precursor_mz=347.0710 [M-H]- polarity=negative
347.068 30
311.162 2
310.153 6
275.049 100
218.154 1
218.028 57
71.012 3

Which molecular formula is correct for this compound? C16H16N2O5S. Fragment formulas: 275.049 C13H11N2O3S-; 218.028 C11H8NO2S-. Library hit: 3-{1-[2-(2,3-dihydro-1,4-benzodioxin-6-yl)-1,3-thiazol-4-yl]-N-methylformamido}propanoic acid. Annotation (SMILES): CN(CCC(=O)O)C(=O)c1csc(-c2ccc3c(c2)OCCO3)n1. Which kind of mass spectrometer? Bruker timsTOF Pro 2. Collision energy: 20 eV. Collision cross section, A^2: 192.9.
